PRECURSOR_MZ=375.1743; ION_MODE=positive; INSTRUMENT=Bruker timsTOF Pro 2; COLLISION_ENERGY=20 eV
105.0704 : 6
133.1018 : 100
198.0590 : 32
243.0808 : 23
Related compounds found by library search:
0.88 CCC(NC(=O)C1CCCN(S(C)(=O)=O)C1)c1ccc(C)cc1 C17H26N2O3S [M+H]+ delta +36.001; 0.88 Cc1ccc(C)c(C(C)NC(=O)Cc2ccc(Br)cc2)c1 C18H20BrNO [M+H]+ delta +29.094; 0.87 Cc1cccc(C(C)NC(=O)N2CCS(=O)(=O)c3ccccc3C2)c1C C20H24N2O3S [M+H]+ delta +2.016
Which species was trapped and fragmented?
[M+H]+
Neutral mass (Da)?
374.1664
Write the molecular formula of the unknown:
C20H26N2O3S
Annotation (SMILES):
CCc1ccc(C(C)NC(=O)CNc2cc(S(C)(=O)=O)ccc2C)cc1
